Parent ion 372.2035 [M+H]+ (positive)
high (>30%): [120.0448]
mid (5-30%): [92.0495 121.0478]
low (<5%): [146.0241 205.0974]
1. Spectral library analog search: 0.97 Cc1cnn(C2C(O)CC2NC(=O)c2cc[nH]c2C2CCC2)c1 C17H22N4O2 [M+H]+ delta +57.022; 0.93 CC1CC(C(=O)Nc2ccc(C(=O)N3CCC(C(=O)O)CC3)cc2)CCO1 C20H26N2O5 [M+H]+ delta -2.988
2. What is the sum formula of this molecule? C19H25N5O3
3. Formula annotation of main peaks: 205.0974 C11H13N2O2+; 120.0448 C7H6NO+; 92.0495 C6H6N+
4. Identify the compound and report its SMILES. Cc1noc(C2CCN(C(=O)c3ccc(NC(=O)NC(C)C)cc3)CC2)n1
5. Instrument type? Bruker timsTOF Pro 2
6. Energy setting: 40 eV
7. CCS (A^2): 204.7
